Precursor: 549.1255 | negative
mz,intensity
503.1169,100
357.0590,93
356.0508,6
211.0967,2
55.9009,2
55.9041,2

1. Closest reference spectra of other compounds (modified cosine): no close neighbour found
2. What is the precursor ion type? [M+HCOO]-
3. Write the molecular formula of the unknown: C24H24O12
4. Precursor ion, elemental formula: C25H25O14-
5. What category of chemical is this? Phenylpropanoids and polyketides > Flavonoids > Flavonoid glycosides
6. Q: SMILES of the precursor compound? COc1cc(O)c2c(=O)c(OC3OC(C)C(O)C(O)C3O)c(-c3ccc(O)cc3)oc2c1OC(C)=O
7. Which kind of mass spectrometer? Orbitrap ID-X
8. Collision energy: NCE 20
